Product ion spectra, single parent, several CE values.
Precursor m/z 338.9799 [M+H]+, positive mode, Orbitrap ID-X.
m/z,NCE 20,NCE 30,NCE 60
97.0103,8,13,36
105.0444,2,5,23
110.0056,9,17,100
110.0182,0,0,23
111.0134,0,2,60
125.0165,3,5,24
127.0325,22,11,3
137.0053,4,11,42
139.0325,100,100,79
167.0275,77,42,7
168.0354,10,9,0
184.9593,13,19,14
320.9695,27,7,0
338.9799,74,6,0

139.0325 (C6H7N2S+) dominates at low energy and 110.0056 (C5H4NS+) at high energy.
1. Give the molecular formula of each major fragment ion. 320.9695 C13H10BrN2OS+; 184.9593 C7H6BrO+; 168.0354 C7H8N2OS+; 167.0275 C7H7N2OS+; 139.0325 C6H7N2S+; 127.0325 C5H7N2S+; 125.0165 C5H5N2S+; 111.0134 C5H5NS+
2. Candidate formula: C13H11BrN2O2S
3. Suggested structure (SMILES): O=C(COc1cccc(Br)c1)NN=Cc1cccs1
4. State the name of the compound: 2-(3-bromophenoxy)-N'-(2-thienylmethylene)acetohydrazide
